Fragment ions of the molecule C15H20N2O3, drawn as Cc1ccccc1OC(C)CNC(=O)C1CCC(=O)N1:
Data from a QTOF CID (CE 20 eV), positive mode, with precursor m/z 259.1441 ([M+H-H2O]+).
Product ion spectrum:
above 30% of base peak	114.092; 158.061; 259.145
5-30%	103.055
